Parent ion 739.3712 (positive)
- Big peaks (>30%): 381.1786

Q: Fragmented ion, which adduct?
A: [2M+Na]+
Q: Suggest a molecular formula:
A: C20H26N2O4
Q: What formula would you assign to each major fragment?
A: 381.1786 C20H26N2NaO4+
Q: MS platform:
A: Bruker timsTOF Pro 2
Q: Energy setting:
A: stepped 20/40/60 eV
Q: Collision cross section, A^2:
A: 278.6
